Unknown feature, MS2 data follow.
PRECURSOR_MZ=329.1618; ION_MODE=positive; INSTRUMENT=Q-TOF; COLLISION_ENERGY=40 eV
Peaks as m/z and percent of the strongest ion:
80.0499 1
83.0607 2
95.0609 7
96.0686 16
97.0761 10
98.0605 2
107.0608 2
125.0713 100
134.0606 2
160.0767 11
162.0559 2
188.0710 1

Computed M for [M+H]+: 329.1618 - 1.0073 = 328.1545
Entry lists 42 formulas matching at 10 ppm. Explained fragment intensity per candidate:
C10H20N10OS +0.9 ppm, 100%
C17H20N4O3 +3.0 ppm, 100%
C12H21ClN8O +5.6 ppm, 100%
Coverage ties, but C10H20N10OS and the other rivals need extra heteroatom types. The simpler C17H20N4O3 is right (+3.0 ppm; RDBE 10).
The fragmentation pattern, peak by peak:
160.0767 C10H10NO+, loss of C7H11N3O2
125.0713 C6H9N2O+, loss of C11H12N2O2
97.0761 C5H9N2+, loss of C12H12N2O3
96.0686 C5H8N2+, loss of C12H13N2O3
95.0609 C5H7N2+, loss of C12H14N2O3
Identity: N-[2-hydroxy-1-(1-methyl-1H-pyrazol-4-yl)ethyl]-2-methyl-1-oxo-1,2,3,4-tetrahydroisoquinoline-4-carboxamide, C17H20N4O3, structure CN1CC(C(=O)NC(CO)c2cnn(C)c2)c2ccccc2C1=O.
